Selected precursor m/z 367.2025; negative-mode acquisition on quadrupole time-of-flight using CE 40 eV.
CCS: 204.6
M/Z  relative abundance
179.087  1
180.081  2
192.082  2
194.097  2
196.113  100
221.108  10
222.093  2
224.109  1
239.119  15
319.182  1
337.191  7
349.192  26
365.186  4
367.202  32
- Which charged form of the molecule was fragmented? [M-H]-
- Candidate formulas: C22H28N2O3 (-0.6 ppm), C16H33ClN2O5 (+5.4 ppm), C15H33N2O6P (+5.8 ppm); 47 CHNOPSFCl formulas within 10 ppm
- Formula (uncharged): C22H28N2O3
- Which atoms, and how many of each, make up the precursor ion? C22H27N2O3-
- Top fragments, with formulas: 349.192 C22H25N2O2-; 239.119 C15H15N2O-; 196.113 C14H14N-
- SMILES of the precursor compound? Cc1cccc(Nc2ccccc2C(=O)NCC2(CCO)CCOC2)c1C
